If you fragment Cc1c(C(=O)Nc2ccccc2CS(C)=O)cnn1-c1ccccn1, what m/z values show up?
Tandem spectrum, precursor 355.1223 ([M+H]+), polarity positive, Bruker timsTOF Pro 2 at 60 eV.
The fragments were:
Peak,mz,intensity [%],ion
1,77.0392,12,C6H5+
2,78.0346,44,C5H4N+
3,79.0549,5,C6H7+
4,104.0503,12,C7H6N+
5,106.0658,100,C7H8N+
6,131.0616,11,
7,132.0453,46,C8H6NO+
8,145.0407,27,
9,158.0724,6,C9H8N3+
10,170.0614,4,
11,171.0927,3,
12,186.0672,63,C10H8N3O+
CCS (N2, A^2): 183.9
